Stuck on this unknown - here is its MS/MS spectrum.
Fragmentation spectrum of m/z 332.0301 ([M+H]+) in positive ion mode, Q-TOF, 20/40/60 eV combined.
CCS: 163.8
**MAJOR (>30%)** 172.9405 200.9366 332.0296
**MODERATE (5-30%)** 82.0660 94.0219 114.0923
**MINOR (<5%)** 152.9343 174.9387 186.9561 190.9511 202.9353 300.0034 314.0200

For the [M+H]+ case the neutral comes to 332.0301 - 1.0073 = 331.0228 Da.
The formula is C13H15BrFNO3 (+2.7 ppm, RDBE 6).
Proposed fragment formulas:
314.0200 C13H14BrFNO2+, loss of water (H2O)
300.0034 C12H12BrFNO2+, loss of methanol (CH4O)
200.9366 C7H3BrFO+, loss of C6H13NO2
172.9405 C6H3BrF+, loss of C7H13NO3
114.0923 C6H12NO+, loss of C7H4BrFO2
94.0219 C6H3F+, loss of C7H13BrNO3
82.0660 C5H8N+, loss of C8H8BrFO3
Candidate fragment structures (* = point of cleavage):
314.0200 *CC1CC(OC)CN1C(=O)c1ccc(F)c(Br)c1
200.9366 *C(=O)c1ccc(F)c(Br)c1
172.9405 *c1ccc(F)c(Br)c1
114.0923 *CC1CC(OC)CN1*
Output: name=[(2S,4R)-1-(3-bromo-4-fluorobenzoyl)-4-methoxypyrrolidin-2-yl]methanol; formula=C13H15BrFNO3; smiles=COC1CC(CO)N(C(=O)c2ccc(F)c(Br)c2)C1
